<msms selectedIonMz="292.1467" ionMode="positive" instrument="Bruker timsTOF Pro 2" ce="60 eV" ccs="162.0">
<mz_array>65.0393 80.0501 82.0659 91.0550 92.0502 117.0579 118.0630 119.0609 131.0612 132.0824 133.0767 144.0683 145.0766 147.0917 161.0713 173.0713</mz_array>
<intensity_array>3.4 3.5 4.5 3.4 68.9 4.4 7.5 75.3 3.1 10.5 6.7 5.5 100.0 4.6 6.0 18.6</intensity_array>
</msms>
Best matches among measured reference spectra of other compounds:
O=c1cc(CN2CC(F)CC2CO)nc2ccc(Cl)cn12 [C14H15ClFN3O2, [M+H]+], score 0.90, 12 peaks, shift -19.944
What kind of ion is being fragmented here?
[M+H]+
Which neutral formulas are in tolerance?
C17H22ClNO (+1.5 ppm), C8H18FN9S (+1.5 ppm), C15H18FN3O2 (+3.8 ppm), C9H20F3N3O4 (-4.0 ppm); 21 CHNOPSFCl formulas within 10 ppm
What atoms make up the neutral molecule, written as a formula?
C15H18FN3O2
Main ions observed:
173.0713 C10H9N2O+; 161.0713 C9H9N2O+; 147.0917 C9H11N2+; 145.0766 C9H9N2+; 144.0683 C9H8N2+; 132.0824 C6H11FNO+; 119.0609 C7H7N2+; 82.0659 C5H8N+
In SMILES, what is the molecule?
Cc1cccn2c(=O)cc(CN3CC(F)CC3CO)nc12
Annotated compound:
2-{[(2S,4S)-4-fluoro-2-(hydroxymethyl)pyrrolidin-1-yl]methyl}-9-methyl-4H-pyrido[1,2-a]pyrimidin-4-one
